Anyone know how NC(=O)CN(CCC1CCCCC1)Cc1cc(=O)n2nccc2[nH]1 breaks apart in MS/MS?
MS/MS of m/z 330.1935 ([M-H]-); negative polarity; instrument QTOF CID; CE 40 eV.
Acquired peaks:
92.0510	6
133.0284	4
147.0437	66
148.0513	31
161.0468	5
175.0627	52
243.1509	8
271.1570	100
273.1727	5
285.1734	25
287.1879	4
330.1944	16
Ion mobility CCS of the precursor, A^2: 178.0
